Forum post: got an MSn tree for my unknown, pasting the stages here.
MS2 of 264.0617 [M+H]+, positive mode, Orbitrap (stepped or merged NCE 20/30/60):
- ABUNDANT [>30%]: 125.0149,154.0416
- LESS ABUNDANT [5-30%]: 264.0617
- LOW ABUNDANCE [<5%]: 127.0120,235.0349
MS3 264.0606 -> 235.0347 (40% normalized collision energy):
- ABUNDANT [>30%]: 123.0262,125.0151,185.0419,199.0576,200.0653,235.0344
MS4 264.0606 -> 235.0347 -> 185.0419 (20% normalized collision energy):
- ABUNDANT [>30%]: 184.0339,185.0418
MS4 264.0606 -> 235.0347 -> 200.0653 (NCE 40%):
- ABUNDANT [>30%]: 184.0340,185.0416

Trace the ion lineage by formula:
C14H15ClNS+ -(CH3N)-> C13H12ClS+ -(CH3Cl)-> C12H9S+
C14H15ClNS+ -(CH3N)-> C13H12ClS+ -(Cl)-> C13H12S+
Candidate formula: C14H14ClNS. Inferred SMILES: Clc1ccccc1CN1CCc2sccc2C1. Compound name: ticlopidine.
